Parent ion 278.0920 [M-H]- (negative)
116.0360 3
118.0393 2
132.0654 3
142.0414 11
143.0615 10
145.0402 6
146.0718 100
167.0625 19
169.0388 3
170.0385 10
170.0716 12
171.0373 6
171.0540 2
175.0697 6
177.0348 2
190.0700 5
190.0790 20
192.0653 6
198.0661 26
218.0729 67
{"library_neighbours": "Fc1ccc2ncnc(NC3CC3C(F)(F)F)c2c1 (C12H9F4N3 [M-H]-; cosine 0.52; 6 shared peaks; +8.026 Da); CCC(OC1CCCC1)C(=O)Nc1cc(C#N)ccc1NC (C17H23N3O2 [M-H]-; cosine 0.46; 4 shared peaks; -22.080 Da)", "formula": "C11H13F4N3O", "fragments": "218.0729 C11H9FN3O-; 198.0661 C6H8F4N3-; 146.0718 C8H8N3-", "smiles": "O=C(NCC(F)(F)C(F)F)c1[nH]nc2c1CCCC2", "instrument": "Bruker timsTOF Pro 2", "collision_energy": "40 eV", "ccs": "178.1"}
